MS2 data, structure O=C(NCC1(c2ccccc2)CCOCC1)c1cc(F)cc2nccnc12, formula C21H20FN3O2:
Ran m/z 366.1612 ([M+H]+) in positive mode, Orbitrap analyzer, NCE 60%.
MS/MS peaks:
dominant: [91.0541, 129.0698, 165.0458, 193.0408]
intermediate: [131.0855, 142.0777, 175.0291, 175.0417]
